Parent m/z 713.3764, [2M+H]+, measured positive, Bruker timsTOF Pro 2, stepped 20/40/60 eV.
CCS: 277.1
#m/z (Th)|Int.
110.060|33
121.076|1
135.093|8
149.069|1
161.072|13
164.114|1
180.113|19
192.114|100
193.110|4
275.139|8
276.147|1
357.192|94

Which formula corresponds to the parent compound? C19H24N4O3
Identify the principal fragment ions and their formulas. 357.192 C19H25N4O3+, 192.114 C10H14N3O+, 180.113 C9H14N3O+, 161.072 C9H9N2O+, 110.060 C6H8NO+
Inferred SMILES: Cc1ccc(OCC(=O)NCC2CC(=O)N(C)C2c2cnn(C)c2)cc1
